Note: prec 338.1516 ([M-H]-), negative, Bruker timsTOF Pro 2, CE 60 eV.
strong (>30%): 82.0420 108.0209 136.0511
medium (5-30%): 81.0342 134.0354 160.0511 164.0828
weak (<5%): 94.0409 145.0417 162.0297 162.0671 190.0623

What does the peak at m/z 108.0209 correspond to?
C4H2N3O-
Formula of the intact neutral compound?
C19H21N3O3
Functional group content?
carboxylic acid, amide, benzene ring, pyrazole
Which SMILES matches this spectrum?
O=C(O)C1CCC1C(=O)Nc1ccnn1C1CCCc2ccccc21
